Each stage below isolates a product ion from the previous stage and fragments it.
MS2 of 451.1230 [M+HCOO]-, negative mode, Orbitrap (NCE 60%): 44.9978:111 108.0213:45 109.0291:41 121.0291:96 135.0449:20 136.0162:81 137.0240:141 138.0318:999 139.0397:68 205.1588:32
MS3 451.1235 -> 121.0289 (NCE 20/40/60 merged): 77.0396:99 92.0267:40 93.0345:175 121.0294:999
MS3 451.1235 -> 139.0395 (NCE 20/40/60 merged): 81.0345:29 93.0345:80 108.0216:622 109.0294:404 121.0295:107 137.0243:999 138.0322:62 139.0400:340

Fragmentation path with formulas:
C21H23O11- -(C14H18O9)-> C7H5O2-
C21H23O11- -(C14H16O8)-> C7H7O3-
- From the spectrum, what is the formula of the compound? C20H22O9
- Natural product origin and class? Shikimates and Phenylpropanoids > Phenolic acids (C6-C1) > Simple phenolic acids
- Write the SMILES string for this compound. O=C(OCC1OC(Oc2ccc(O)cc2CO)C(O)C(O)C1O)c1ccccc1
- Putative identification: Nigracin
